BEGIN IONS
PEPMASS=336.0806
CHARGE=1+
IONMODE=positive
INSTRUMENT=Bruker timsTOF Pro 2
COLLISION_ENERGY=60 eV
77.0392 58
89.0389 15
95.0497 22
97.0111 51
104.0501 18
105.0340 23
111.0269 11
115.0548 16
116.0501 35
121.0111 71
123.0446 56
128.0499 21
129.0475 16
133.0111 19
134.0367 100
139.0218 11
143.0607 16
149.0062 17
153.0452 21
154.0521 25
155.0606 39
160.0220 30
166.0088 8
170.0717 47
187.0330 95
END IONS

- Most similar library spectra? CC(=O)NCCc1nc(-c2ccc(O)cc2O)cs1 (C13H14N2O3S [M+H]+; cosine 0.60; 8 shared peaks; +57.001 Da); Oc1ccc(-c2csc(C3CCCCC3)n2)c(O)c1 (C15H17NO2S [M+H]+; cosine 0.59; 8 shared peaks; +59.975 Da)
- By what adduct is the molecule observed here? [M+H]+
- Candidate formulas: C18H13N3O2S (+1.4 ppm), C14H19ClFNO3S (-7.5 ppm), C15H17N3O2S2 (-8.6 ppm); 88 CHNOPSFCl formulas within 10 ppm
- What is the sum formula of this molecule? C18H13N3O2S
- What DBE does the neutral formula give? 14
- SMILES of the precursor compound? Oc1ccc(-c2csc(-c3cnn(-c4ccccc4)c3)n2)c(O)c1
